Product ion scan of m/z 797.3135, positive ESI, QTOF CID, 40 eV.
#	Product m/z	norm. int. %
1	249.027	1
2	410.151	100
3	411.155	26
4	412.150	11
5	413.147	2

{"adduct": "[2M+Na]+", "formula": "C20H25N3O3S", "rdbe": "10", "smiles": "CC(NC(=O)N1CCC(c2ccccc2)CC1)c1cccc(S(N)(=O)=O)c1"}
